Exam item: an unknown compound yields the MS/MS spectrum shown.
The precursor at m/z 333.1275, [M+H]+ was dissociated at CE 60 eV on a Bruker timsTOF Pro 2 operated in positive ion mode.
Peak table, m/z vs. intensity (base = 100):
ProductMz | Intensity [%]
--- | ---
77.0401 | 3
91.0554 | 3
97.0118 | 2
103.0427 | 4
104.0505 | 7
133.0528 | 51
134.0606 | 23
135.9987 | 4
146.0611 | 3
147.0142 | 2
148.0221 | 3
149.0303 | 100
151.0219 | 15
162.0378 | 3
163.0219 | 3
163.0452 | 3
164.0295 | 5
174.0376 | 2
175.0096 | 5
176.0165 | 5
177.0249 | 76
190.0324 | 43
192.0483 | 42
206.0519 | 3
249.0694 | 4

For [M+H]+ the neutral molecule weighs 333.1275 - 1.0073 = 332.1202.
There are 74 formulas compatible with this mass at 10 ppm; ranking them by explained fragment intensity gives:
C17H20N2O3S +2.3 ppm, 95%
C8H22FN6O3PS +2.0 ppm, 90%
C14H21FN2O4S -1.2 ppm, 86%
C12H21ClN6OS +4.9 ppm, 83%
Fragment-based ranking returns C17H20N2O3S; error = +2.3 ppm, RDBE = 9.
Major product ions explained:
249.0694 C12H13N2O2S+, loss of C5H8O
192.0483 C10H10NOS+, loss of C7H11NO2
190.0324 C10H8NOS+, loss of C7H13NO2
177.0249 C9H7NOS+, loss of C8H14NO2
176.0165 C9H6NOS+, loss of C8H15NO2
175.0096 C9H5NOS+, loss of C8H16NO2
149.0303 C8H7NS+, loss of C9H14NO3
148.0221 C8H6NS+, loss of C9H15NO3
104.0505 C7H6N+, loss of C10H15NO3S
Cleaved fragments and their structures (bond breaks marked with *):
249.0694 *N(C)C(=O)c1cnc(-c2ccc(OC)cc2)s1
192.0483 *c1cnc(-c2ccc(OC)cc2)s1
190.0324 *c1cnc(-c2ccc(OC)cc2)s1
177.0249 *Oc1ccc(-c2ncc(*)s2)cc1
Confirmed: COc1ccc(-c2ncc(C(=O)N(C)CC3(CO)CC3)s2)cc1 (C17H20N2O3S).
